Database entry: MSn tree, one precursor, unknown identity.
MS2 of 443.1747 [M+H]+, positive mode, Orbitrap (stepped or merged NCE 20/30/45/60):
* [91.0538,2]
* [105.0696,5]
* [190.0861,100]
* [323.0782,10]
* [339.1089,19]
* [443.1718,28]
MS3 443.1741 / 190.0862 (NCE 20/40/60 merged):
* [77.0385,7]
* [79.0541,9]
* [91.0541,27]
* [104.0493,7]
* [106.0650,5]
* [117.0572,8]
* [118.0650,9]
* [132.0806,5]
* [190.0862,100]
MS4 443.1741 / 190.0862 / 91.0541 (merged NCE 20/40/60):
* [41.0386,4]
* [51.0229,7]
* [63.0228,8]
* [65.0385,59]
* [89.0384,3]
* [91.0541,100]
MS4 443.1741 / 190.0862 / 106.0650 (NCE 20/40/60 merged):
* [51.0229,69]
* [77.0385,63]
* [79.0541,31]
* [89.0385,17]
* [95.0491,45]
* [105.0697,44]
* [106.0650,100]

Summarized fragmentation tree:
C22H27N4O4S+, minus C11H15N3O2S gives C11H12NO2+, minus C4H4O2 gives C7H8N+
- Which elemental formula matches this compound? C22H26N4O4S
- Can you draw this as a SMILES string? N1(c2ccc(C(=O)NCCN3c4ccccc4N(C4CC4)S3(=O)=O)cc2)CCOCC1
